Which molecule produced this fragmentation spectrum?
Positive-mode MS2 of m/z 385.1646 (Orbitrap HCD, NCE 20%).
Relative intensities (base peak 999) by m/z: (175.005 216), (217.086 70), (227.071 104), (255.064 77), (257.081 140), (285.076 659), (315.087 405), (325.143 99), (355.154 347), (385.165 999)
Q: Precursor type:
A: [M+H]+
Q: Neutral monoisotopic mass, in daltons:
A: 384.1573
Q: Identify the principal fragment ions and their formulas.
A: 355.154 C21H23O5+, 325.143 C20H21O4+, 315.087 C17H15O6+, 285.076 C16H13O5+, 257.081 C15H13O4+, 255.064 C15H11O4+, 227.071 C14H11O3+, 217.086 C13H13O3+
Q: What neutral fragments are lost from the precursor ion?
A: CH2O (formaldehyde) to 355.154
Q: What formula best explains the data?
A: C22H24O6
Q: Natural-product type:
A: Shikimates and Phenylpropanoids > Lignans > Dibenzocyclooctadienes lignans
Q: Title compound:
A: Schizandrin C
Q: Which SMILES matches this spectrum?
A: COc1c2c(cc3c1-c1c(cc4c(c1OC)OCO4)CC(C)C(C)C3)OCO2
Q: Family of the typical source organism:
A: Schisandraceae
